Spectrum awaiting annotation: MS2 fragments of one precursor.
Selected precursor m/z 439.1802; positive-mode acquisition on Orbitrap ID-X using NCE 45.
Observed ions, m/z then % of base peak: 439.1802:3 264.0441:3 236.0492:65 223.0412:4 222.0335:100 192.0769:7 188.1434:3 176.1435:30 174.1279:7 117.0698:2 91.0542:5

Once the [M+H]+ adduct is accounted for, M = 439.1802 - 1.0073 = 438.1729 Da.
Formula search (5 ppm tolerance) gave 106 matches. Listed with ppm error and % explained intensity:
C17H25F3N4O6 +0.7 ppm, 100%
C23H26N4O3S +0.8 ppm, 100%
C15H22N10O6 +1.2 ppm, 100%
Fragment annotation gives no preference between C23H26N4O3S and C15H22N10O6; C23H26N4O3S is the formula (+0.8 ppm, RDBE 13).
Identify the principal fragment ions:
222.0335 C9H8N3O2S+, loss of C14H19NO
192.0769 C9H10N3O2+, loss of C14H17NOS
176.1435 C12H18N+, loss of C11H9N3O3S
174.1279 C12H16N+, loss of C11H11N3O3S
91.0542 C7H7+, loss of C16H20N4O3S; benzyl/tropylium
Fragment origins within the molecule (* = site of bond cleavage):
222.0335 *Sc1ccnc2c1c(=O)n(C)c(=O)n2C
192.0769 *c1ccnc2c1c(=O)n(C)c(=O)n2C
176.1435 *N1CCC(Cc2ccccc2)CC1
174.1279 *N1CCC(Cc2ccccc2)CC1
Solution: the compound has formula C23H26N4O3S and SMILES Cn1c(=O)c2c(SCC(=O)N3CCC(Cc4ccccc4)CC3)ccnc2n(C)c1=O.
